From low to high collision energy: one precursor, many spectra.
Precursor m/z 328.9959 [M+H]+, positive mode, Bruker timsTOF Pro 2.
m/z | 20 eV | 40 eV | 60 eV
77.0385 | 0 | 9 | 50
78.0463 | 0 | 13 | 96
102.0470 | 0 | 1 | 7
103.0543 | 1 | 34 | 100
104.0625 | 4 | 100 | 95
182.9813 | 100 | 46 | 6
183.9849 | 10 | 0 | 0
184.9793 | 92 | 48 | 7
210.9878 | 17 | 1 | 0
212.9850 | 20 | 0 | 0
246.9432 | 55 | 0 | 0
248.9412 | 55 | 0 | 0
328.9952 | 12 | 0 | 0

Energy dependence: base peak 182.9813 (C8H8Br+) at low CE -> 103.0543 (C8H7+) at high CE.
{"fragments": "246.9432 C8H8BrO2S+; 182.9813 C8H8Br+; 104.0625 C8H8+; 103.0543 C8H7+; 77.0385 C6H5+", "formula": "C12H13BrN2O2S", "smiles": "Cc1ccn(S(=O)(=O)c2cc(C)c(Br)cc2C)n1"}
